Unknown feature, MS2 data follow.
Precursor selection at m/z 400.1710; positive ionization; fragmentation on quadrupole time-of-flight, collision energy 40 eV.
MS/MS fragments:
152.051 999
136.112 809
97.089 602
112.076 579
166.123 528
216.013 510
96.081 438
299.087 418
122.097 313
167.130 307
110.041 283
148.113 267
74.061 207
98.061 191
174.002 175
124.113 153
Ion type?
[M+H]+
Assign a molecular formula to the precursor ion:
C18H27FN3O4S+
Seeing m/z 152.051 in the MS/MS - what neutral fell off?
C10H20N2O3S
Which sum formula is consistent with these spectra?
C18H26FN3O4S
What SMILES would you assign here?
CC(=O)Nc1cc(S(=O)(=O)N2CCCCC2C2CC(N)CCO2)ccc1F
